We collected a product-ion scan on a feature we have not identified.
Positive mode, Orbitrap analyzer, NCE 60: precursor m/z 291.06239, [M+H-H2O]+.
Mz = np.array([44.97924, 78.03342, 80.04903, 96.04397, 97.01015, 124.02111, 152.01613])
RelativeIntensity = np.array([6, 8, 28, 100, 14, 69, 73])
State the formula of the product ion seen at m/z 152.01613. C7H6NOS+
Identify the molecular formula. C14H16N2O2S2
Substructure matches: amide, alcohol, thioether, pyridine, thiophene
Propose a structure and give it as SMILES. CSc1ncccc1C(=O)NCC(C)(O)c1cccs1
